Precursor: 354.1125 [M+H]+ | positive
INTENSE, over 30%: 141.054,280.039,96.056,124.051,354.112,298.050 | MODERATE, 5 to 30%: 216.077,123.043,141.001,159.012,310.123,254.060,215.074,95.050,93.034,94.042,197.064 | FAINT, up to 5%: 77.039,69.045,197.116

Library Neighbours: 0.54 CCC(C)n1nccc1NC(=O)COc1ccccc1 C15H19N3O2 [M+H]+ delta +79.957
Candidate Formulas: C15H19N3O5S (+1.9 ppm), C18H18F3NOS (-2.5 ppm), C10H19F4N3O4S (+5.6 ppm); 93 CHNOPSFCl formulas within 10 ppm
Formula: C15H19N3O5S
Smiles: CCC(C)Oc1cccc(S(=O)(=O)Nc2cnn(C)c2C(=O)O)c1
Instrument: Bruker timsTOF Pro 2
Collision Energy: stepped 20/40/60 eV
Ccs: 189.4
